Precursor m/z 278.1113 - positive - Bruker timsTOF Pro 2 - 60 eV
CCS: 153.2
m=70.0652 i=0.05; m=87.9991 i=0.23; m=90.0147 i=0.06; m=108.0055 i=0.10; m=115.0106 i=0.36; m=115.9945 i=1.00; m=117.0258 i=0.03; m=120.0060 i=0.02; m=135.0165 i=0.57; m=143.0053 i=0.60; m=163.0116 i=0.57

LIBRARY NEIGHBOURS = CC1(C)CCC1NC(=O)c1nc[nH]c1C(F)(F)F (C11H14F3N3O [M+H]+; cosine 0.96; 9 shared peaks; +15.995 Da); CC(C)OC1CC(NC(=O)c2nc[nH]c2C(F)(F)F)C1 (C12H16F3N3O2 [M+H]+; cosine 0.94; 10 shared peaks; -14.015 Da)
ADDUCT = [M+H]+
FORMULA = C11H14F3N3O2
SMILES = CCOC1CC(NC(=O)c2nc[nH]c2C(F)(F)F)C1
